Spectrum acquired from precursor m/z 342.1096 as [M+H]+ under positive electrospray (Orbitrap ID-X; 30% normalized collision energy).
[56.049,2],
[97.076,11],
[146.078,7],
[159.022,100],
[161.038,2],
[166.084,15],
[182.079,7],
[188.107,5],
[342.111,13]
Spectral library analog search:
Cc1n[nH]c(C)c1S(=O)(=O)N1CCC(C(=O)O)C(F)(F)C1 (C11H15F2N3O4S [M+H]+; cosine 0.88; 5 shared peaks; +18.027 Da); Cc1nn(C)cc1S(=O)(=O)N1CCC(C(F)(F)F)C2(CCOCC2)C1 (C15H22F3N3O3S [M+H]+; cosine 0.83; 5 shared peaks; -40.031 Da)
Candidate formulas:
C12H18F3N3O3S (+0.7 ppm), C10H21ClN5O4P (+1.0 ppm), C17H21ClFNOS (+2.0 ppm), C17H24ClNS2 (-4.5 ppm), C17H15F4NO2 (-4.6 ppm); 36 CHNOPSFCl formulas within 5 ppm
What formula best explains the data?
C12H18F3N3O3S
Note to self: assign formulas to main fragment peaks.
182.079 C7H11F3NO+, 166.084 C7H11F3N+, 159.022 C5H7N2O2S+, 146.078 C7H10F2N+, 97.076 C5H9N2+
Which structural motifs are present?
alcohol; sulfonamide; pyrazole; trifluoromethyl
SMILES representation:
Cc1c(S(=O)(=O)N2CCCC(O)(C(F)(F)F)CC2)cnn1C
